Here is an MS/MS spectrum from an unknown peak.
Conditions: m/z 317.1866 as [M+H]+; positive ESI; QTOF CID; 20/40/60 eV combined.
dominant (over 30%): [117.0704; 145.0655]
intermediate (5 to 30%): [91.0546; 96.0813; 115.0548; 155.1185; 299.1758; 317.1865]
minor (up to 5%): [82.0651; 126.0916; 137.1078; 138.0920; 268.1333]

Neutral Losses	H2O (water) to 299.1758
Formula	C18H24N2O3
Name	2-[1-(2,3-dihydro-1H-indene-5-carbonyl)-3-hydroxypiperidin-3-yl]-N-methylacetamide
Smiles	CNC(=O)CC1(O)CCCN(C(=O)c2ccc3c(c2)CCC3)C1
